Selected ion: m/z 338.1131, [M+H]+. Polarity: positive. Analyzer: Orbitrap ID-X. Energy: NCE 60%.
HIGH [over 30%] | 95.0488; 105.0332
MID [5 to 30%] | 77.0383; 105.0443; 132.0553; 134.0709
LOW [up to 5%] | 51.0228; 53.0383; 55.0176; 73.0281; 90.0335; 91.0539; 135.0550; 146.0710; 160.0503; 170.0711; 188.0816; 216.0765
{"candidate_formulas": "C16H17F2N3OS (-0.6 ppm), C18H15N3O4 (-1.3 ppm), C8H21F2N5O3S2 (+1.3 ppm), C12H24N3O2PS2 (+3.2 ppm), C17H18F2NO2P (+4.5 ppm); 33 CHNOPSFCl formulas within 5 ppm", "formula": "C18H15N3O4", "diagnostic_ions": "105.0332 = benzoyl; 77.0383 = phenyl", "smiles": "O=C(O)CCC(=O)Nc1ccc2c(cnn2C(=O)c2ccccc2)c1"}
